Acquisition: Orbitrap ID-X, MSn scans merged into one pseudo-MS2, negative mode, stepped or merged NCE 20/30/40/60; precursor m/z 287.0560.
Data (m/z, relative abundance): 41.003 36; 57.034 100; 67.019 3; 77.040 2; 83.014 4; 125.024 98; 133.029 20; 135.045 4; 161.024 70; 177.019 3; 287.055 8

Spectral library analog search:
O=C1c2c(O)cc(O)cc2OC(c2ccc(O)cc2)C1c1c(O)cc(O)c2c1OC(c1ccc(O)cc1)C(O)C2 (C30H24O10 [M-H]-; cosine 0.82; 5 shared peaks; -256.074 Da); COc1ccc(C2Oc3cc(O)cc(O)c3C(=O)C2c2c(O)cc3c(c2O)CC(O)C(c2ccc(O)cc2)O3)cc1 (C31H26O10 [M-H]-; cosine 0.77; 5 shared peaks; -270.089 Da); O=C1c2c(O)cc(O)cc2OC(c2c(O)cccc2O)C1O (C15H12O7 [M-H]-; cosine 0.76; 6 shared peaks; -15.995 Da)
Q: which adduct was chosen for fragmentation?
[M-H]-
Chemical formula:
C15H12O6
Fragment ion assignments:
161.024 C9H5O3-; 133.029 C8H5O2-; 125.024 C6H5O3-; 57.034 C3H5O-; 41.003 C2HO-
Biosynthesis-based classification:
Shikimates and Phenylpropanoids > Flavonoids > Flavanones
What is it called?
4H-1-Benzopyran-4-one, 2-(2,6-dihydroxyphenyl)-2,3-dihydro-5,7-dihydroxy-, (2S)-
Structure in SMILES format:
O=C1CC(c2c(O)cccc2O)Oc2cc(O)cc(O)c21
